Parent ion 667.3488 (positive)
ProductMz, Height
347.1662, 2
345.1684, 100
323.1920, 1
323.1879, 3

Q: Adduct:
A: [2M+Na]+
Q: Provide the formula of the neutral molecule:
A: C19H22N4O
Q: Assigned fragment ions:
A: 345.1684 C19H22N4NaO+
Q: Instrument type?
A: Bruker timsTOF Pro 2
Q: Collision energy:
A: 20 eV
Q: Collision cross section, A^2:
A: 245.1
